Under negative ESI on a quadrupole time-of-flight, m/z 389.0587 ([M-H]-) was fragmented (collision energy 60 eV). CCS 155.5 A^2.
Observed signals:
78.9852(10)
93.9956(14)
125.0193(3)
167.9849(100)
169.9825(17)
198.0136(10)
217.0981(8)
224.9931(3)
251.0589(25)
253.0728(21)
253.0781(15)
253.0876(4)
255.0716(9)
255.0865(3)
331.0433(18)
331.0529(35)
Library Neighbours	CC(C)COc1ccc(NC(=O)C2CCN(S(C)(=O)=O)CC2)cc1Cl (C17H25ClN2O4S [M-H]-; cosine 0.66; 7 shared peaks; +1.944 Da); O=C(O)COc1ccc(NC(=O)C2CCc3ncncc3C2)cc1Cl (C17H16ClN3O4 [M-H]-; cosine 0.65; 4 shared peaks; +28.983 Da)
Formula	C15H19ClN2O6S
Smiles	CS(=O)(=O)N1CCC(C(=O)Nc2ccc(OCC(=O)O)c(Cl)c2)CC1
